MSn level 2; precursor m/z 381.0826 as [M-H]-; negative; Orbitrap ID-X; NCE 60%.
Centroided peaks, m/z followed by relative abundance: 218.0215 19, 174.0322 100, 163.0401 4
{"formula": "C17H18O10", "fragments": "218.0215 C11H6O5-; 174.0322 C10H6O3-", "class": "Organic oxygen compounds > Organooxygen compounds > Carbohydrates and carbohydrate conjugates", "smiles": "O=C(O)c1cc(O)c2cccc(O)c2c1OC1OC(CO)C(O)C(O)C1O"}
